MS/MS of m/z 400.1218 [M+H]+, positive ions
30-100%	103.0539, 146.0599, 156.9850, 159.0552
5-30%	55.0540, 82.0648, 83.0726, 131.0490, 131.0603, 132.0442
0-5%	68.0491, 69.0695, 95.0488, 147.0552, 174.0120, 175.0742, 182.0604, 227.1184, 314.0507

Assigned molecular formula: C21H19ClFN3O2
Product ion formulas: 159.0552 C9H7N2O+; 156.9850 C7H3ClFO+; 132.0442 C8H6NO+; 131.0603 C8H7N2+; 55.0540 C4H7+
Assigned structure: O=C(NCc1nn(C2CCCC2)c(=O)c2ccccc12)c1c(F)cccc1Cl
MS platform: Orbitrap ID-X
Energy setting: NCE 60
